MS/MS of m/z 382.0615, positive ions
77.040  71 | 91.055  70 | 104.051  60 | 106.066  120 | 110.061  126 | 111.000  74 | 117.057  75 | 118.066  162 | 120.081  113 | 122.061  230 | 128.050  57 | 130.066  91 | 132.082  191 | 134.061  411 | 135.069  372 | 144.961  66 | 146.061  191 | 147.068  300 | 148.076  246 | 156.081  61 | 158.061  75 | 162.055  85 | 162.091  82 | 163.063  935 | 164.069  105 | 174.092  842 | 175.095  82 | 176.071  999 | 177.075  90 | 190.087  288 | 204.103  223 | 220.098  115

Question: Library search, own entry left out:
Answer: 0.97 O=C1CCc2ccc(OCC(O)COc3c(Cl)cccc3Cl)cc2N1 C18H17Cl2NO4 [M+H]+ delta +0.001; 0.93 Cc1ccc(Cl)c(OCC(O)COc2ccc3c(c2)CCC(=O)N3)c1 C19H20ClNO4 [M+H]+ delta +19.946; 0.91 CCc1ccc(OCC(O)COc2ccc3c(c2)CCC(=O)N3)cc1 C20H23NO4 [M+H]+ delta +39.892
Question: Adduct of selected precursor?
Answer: [M+H]+
Question: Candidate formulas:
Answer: C18H17Cl2NO4 (+2.0 ppm), C14H10ClF2N7O2 (-2.7 ppm), C12H23ClF2NO2PS2 (-5.8 ppm), C15H16F4NO2PS (-8.7 ppm); 165 CHNOPSFCl formulas within 10 ppm
Question: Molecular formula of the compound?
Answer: C18H17Cl2NO4
Question: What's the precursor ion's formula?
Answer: C18H18Cl2NO4+
Question: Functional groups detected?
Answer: lactam; alcohol; benzene ring; aryl chloride
Question: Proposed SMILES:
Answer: O=C1CCc2ccc(OCC(O)COc3ccc(Cl)cc3Cl)cc2N1
Question: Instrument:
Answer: Bruker timsTOF Pro 2
Question: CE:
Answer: 60 eV
Question: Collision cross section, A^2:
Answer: 178.8
